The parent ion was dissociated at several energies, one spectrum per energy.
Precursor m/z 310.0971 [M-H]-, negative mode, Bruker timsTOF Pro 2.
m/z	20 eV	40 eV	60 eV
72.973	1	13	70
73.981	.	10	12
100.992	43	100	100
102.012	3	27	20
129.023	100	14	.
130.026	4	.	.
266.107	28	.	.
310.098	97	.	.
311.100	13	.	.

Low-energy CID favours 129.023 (C5H6ClN2-), whereas high-energy CID favours 100.992 (C3H2ClN2-).
fragments	266.107 C13H17ClN3O-, 129.023 C5H6ClN2-, 100.992 C3H2ClN2-
formula	C14H18ClN3O3
smiles	CCn1ncc(Cl)c1C(=O)N1CC(C(=O)O)C(C2CC2)C1
